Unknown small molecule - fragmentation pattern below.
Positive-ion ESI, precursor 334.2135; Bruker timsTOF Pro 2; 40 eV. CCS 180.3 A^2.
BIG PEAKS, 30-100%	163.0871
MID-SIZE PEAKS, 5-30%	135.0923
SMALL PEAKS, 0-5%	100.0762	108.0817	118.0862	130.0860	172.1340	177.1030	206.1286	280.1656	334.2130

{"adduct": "[M+H]+", "precursor_ion": "C18H28N3O3+", "formula": "C18H27N3O3", "rdbe": "7", "groups": "amide; morpholine; pyrazole", "smiles": "C1CC1COCC1CN(C(=O)c2n[nH]c3c2CCCCC3)CCO1", "name": "4-{1H,4H,5H,6H,7H,8H-cyclohepta[c]pyrazole-3-carbonyl}-2-[(cyclopropylmethoxy)methyl]morpholine"}
